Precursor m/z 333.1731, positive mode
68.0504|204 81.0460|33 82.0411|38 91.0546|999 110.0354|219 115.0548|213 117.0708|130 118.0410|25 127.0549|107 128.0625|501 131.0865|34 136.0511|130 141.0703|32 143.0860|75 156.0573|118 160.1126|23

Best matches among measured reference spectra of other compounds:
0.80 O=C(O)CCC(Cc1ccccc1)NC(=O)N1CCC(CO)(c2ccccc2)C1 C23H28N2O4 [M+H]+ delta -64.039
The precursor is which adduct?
[M+H]+
Give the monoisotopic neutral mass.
332.1649
Formula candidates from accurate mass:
C17H21FN4O2 (+2.9 ppm), C14H25ClF4N2 (+4.8 ppm), C12H27F2N2O4P (-5.5 ppm), C13H27ClF2N2O3 (-6.0 ppm); 39 CHNOPSFCl formulas within 10 ppm
Molecular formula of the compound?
C17H21FN4O2
Assigned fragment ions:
136.0511 C6H6N3O+, 128.0625 C5H7FN3+, 110.0354 C4H4N3O+, 91.0546 C7H7+, 68.0504 C4H6N+
Notes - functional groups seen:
alcohol; urea; benzene ring; pyrrolidine; pyrazole
Can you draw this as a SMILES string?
C1(O)CN(C(=O)Nc2ccn(CCF)n2)CC1Cc1ccccc1
Which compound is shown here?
rac-(3R,4S)-3-benzyl-N-[1-(2-fluoroethyl)-1H-pyrazol-3-yl]-4-hydroxypyrrolidine-1-carboxamide
Instrument:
Bruker timsTOF Pro 2
CE:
60 eV
CCS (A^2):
180.1
